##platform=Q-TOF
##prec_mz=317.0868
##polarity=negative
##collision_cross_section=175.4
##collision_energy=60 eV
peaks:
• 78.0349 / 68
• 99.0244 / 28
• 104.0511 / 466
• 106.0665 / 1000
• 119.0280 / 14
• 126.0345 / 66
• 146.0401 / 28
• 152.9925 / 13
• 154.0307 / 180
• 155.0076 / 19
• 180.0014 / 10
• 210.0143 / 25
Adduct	[M-H]-
Formula	C17H16ClFN2O
Smiles	CC(C(=O)NC1CC1c1ccc(Cl)c(F)c1)c1ccncc1
